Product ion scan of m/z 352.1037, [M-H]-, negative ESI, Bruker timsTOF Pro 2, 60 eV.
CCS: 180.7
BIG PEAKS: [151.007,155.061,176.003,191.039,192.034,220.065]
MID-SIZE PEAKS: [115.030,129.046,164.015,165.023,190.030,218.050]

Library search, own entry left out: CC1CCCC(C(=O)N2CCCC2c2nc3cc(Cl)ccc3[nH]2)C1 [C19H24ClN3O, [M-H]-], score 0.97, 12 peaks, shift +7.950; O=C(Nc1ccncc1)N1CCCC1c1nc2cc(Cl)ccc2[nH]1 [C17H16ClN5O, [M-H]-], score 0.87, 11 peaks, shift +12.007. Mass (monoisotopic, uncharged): 353.1106. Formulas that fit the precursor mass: C17H18ClF2N3O (+0.9 ppm), C12H18ClF6N3 (+4.6 ppm), C12H18F3N5O2S (-6.7 ppm), C12H20F5NO3S (+7.3 ppm); 85 CHNOPSFCl formulas within 10 ppm. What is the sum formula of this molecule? C17H18ClF2N3O. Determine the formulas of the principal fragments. 220.065 C11H11ClN3-, 176.003 C8H3ClN3-, 165.023 C8H6ClN2-, 155.061 C10H7N2-, 151.007 C7H4ClN2-. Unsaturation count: 9. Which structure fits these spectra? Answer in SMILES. O=C(C1CCC(F)(F)C1)N1CCCC1c1nc2cc(Cl)ccc2[nH]1.
